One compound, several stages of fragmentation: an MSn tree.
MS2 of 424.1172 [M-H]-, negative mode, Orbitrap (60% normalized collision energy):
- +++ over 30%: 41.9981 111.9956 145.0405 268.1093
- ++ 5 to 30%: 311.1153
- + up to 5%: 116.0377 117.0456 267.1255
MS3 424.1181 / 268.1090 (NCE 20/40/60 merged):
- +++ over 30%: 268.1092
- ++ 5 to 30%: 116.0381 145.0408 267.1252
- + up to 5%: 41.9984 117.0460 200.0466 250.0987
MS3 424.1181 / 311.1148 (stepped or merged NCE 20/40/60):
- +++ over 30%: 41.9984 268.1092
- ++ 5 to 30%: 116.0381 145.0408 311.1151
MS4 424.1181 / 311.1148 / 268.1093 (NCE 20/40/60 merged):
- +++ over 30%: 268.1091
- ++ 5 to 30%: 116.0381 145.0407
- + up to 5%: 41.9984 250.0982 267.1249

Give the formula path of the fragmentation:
C21H19ClN5O3-, minus C6H5ClN2O gives C15H14N3O2-
C21H19ClN5O3-, minus C5H4ClN gives C16H15N4O3-, minus CHNO gives C15H14N3O2-
FORMULA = C21H20ClN5O3
SMILES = O=C(NCC1CCCN(C(=O)c2n[nH]c3ccccc3c2=O)C1)c1ccncc1Cl
